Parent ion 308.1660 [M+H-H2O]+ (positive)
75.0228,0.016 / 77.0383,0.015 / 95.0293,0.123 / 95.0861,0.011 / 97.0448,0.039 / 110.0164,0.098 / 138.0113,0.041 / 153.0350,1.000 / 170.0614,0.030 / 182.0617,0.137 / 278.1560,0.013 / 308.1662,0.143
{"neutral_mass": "325.1689", "formula": "C17H24FNO4", "fragments": "182.0617 C9H9FNO2+; 153.0350 C8H6FO2+; 95.0293 C6H4F+", "rdbe": "6", "name": "5-fluoro-N-[2-(4-hydroxyoxan-4-yl)-2-methylpropyl]-2-methoxybenzamide", "smiles": "COc1ccc(F)cc1C(=O)NCC(C)(C)C1(O)CCOCC1", "instrument": "Bruker timsTOF Pro 2", "collision_energy": "20/40/60 eV combined", "ccs": "170.1"}
